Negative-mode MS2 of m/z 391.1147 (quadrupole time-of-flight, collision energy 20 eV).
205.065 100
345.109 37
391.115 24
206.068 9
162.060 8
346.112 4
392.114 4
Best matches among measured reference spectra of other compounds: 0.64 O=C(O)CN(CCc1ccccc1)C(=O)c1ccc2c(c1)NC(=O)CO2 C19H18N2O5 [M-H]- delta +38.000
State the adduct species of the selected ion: [M+HCOO]-
Exact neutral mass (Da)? 346.1163
Candidate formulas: C15H20F2N2O3S (+0.7 ppm), C18H22N2OS2 (-2.5 ppm), C12H22Cl2F2N4O (+7.6 ppm); 88 CHNOPSFCl formulas within 10 ppm
Elemental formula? C15H20F2N2O3S
Please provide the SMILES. N(CC1CCS(=O)(=O)CC1)C(=O)NCCc1ccc(F)c(F)c1
